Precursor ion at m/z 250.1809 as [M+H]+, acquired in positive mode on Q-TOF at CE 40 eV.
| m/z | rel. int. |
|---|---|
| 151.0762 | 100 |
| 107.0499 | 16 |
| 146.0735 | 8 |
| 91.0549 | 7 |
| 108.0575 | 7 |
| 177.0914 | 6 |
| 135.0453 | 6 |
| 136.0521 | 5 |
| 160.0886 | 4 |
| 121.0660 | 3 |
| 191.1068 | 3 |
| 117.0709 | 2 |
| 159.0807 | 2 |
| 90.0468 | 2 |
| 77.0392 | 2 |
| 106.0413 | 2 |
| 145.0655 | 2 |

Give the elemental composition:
C15H23NO2
What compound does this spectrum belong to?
2-[2-(3,4-dimethoxyphenyl)ethyl]piperidine
Report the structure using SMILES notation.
COc1ccc(CCC2CCCCN2)cc1OC
